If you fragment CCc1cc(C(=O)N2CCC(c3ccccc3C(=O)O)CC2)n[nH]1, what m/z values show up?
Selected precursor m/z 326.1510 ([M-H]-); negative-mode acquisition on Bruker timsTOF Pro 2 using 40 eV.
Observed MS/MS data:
95.062 54 C5H7N2-
122.048 7 C6H6N2O-
138.067 13 C6H8N3O-
151.088 5 C8H11N2O-
164.083 21 C8H10N3O-
176.084 17 C9H10N3O-
186.092 4 C12H12NO-
282.163 100 C17H20N3O-
CCS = 180.4
